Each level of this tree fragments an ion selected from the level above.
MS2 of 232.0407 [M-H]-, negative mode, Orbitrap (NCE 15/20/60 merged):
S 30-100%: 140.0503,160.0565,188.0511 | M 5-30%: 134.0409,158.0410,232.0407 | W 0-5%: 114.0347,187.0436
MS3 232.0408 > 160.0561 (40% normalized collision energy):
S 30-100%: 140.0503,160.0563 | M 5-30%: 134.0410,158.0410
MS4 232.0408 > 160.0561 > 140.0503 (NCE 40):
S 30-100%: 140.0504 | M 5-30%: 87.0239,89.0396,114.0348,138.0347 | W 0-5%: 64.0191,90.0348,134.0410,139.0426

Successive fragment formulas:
C12H7FNO3- -(C2O3)-> C10H7FN- -(FH)-> C10H6N-
Neutral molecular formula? C12H8FNO3. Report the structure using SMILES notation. O=C(O)c1ccc(=O)n(-c2cccc(F)c2)c1.
